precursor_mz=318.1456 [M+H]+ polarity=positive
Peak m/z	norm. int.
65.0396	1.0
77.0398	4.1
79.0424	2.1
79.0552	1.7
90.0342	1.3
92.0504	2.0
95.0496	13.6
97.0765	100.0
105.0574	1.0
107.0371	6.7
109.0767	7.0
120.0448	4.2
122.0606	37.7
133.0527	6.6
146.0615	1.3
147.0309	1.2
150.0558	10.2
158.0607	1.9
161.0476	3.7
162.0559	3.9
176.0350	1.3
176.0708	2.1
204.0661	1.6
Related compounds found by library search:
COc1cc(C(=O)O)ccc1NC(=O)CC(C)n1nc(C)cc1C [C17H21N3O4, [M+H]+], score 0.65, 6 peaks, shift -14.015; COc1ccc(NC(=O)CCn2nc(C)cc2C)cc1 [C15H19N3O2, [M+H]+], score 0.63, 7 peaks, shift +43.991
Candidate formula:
C16H19N3O4
Annotate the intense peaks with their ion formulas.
150.0558 C8H8NO2+, 122.0606 C7H8NO+, 109.0767 C6H9N2+, 97.0765 C5H9N2+, 95.0496 C6H7O+
Characteristic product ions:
77.0398 = phenyl
Predicted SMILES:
C(CC(=O)Nc1ccc(OC)cc1C(=O)O)n1nc(C)cc1C
Identify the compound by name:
2-[3-(3,5-dimethyl-1H-pyrazol-1-yl)propanamido]-5-methoxybenzoic acid
MS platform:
Bruker timsTOF Pro 2
Energy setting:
60 eV
Collision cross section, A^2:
177.7
